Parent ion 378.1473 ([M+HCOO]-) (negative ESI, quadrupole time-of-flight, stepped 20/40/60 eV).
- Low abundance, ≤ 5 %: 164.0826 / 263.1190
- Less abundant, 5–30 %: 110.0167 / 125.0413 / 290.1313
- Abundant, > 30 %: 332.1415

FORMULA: C17H20FN3O3
NAME: 4-fluoro-3-methoxy-N-[(1S,3R)-3-[(5-methyl-1,3,4-oxadiazol-2-yl)methyl]cyclopentyl]benzamide
SMILES: COc1cc(C(=O)NC2CCC(Cc3nnc(C)o3)C2)ccc1F
